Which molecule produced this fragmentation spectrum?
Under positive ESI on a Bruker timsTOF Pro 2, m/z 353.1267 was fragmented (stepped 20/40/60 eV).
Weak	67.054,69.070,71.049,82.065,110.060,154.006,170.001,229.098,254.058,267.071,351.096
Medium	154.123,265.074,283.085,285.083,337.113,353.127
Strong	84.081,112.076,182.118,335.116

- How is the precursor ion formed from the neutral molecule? [M+H]+
- What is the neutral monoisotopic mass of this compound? 352.1190
- Composition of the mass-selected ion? C17H22ClN2O4+
- Which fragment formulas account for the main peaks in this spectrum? 335.116 C17H20ClN2O3+; 283.085 C13H16ClN2O3+; 265.074 C13H14ClN2O2+; 182.118 C10H16NO2+; 154.123 C9H16NO+; 154.006 C7H5ClNO+; 112.076 C6H10NO+; 84.081 C5H10N+
- Which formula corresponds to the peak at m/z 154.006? C7H5ClNO+
- What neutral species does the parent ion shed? H2O (water) to 335.116, C4H8O2 (C4H8O2) to 265.074
- Indicative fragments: 84.081 = tetrahydropyridinium (piperidine type)
- Empirical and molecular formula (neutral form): C17H21ClN2O4
- IHD? 8
- Which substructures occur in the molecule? carboxylic acid; amide; benzene ring; piperidine; aryl chloride
- Top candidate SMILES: CCCC(=O)N1CCCC(C(=O)Nc2ccc(Cl)c(C(=O)O)c2)C1
